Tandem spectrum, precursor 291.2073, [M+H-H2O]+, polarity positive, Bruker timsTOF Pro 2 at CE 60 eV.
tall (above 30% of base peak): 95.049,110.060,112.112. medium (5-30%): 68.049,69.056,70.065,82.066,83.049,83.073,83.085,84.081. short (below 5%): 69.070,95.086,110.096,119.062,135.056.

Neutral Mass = 308.2100
Formula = C17H28N2O3
Fragments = 112.112 C7H14N+, 110.060 C6H8NO+, 95.049 C6H7O+, 83.085 C6H11+, 83.049 C5H7O+
Diagnostic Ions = 84.081 = tetrahydropyridinium (piperidine type)
Smiles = CCC1CN(C(=O)C(C)C)CCC1NCc1ccc(CO)o1
Name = 1-[3-ethyl-4-({[5-(hydroxymethyl)furan-2-yl]methyl}amino)piperidin-1-yl]-2-methylpropan-1-one
